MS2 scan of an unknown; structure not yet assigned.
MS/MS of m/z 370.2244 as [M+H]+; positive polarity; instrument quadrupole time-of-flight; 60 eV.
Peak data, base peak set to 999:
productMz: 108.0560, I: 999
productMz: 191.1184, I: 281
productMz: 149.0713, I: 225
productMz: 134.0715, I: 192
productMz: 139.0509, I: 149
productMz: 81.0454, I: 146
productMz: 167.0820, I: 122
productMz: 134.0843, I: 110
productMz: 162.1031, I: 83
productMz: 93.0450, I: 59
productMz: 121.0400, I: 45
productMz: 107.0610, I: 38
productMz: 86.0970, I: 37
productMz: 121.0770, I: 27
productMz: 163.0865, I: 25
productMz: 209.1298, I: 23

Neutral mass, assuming [M+H]+: 370.2244 - 1.0073 = 369.2171 Da.
Taking C20H27N5O2 from the 34 candidates at 10 ppm (+1.8 ppm error, RDBE 10).
Working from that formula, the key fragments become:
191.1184 C11H15N2O+, loss of C9H13N3O
149.0713 C8H9N2O+, loss of C12H19N3O
134.0715 C7H8N3+, loss of C13H20N2O2
108.0560 C5H6N3+, loss of C15H22N2O2
81.0454 C4H5N2+, loss of C16H23N3O2
Suggested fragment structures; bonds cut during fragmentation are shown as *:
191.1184 *C(=O)c1ccc(N(CC)CCC)nc1
149.0713 *C(=O)c1ccc(N(*)CC)nc1
81.0454 *c1cccnn1
Hit: 1-(pyridazin-3-yl)piperidin-4-yl 6-[ethyl(propyl)amino]pyridine-3-carboxylate, C20H27N5O2, CCCN(CC)c1ccc(C(=O)OC2CCN(c3cccnn3)CC2)cn1
